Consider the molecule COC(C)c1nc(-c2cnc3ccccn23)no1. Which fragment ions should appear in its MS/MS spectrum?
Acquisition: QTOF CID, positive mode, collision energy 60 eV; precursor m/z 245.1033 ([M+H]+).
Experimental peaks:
minor, up to 5%:
103.030 160.051
moderate, 5 to 30%:
79.042 90.035 117.045 118.053 143.049
major, over 30%:
78.035 144.056
Collision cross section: 155.2
